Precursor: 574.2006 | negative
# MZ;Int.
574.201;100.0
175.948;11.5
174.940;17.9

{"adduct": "[M-H]-", "formula": "C31H33N3O6S", "precursor_ion": "C31H32N3O6S-", "instrument": "Orbitrap ID-X", "collision_energy": "NCE 20%"}
